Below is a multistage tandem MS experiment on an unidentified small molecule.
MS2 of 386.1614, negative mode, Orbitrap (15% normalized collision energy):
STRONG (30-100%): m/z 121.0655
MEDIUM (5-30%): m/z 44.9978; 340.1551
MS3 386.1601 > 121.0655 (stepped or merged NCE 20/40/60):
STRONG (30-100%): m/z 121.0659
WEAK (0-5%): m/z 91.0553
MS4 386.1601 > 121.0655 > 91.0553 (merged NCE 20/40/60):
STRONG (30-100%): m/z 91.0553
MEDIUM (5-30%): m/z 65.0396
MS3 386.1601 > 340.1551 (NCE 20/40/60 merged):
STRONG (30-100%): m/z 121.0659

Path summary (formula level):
C21H24NO6- -(C13H15NO5)-> C8H9O- -(CH2O)-> C7H7-
C21H24NO6- -(CH2O2)-> C20H22NO4-
{"adduct": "[M+HCOO]-", "formula": "C20H23NO4", "smiles": "COC(=O)c1cccc(NC(=O)CCCOc2ccc(C)cc2C)c1", "name": "methyl 3-{[4-(2,4-dimethylphenoxy)butanoyl]amino}benzoate"}
